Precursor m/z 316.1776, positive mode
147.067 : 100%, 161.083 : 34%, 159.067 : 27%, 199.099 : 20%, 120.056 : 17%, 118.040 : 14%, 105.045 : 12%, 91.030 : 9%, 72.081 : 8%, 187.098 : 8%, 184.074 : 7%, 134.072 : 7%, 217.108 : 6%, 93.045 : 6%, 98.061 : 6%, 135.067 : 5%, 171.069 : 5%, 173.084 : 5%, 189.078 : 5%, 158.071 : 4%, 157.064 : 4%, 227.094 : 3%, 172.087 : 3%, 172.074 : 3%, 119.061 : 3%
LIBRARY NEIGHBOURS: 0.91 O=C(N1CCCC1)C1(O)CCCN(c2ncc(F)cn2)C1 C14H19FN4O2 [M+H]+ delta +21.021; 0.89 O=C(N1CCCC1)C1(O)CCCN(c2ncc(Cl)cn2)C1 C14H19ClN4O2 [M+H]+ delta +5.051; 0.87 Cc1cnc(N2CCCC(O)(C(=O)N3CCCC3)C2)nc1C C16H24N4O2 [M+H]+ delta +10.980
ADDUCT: [M+H]+
NEUTRAL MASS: 315.1695
FORMULA: C16H21N5O2
SMILES: Cc1cc(C#N)nc(N2CCCC(O)(C(=O)N3CCCC3)C2)n1
INSTRUMENT: Bruker timsTOF Pro 2
COLLISION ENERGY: 60 eV
CCS: 174.2
